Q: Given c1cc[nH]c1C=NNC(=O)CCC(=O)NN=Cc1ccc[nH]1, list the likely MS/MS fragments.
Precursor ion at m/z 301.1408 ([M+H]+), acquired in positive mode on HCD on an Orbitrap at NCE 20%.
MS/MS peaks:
mz[93.0447]=6
mz[110.0712]=20
mz[174.0663]=7
mz[192.0767]=100
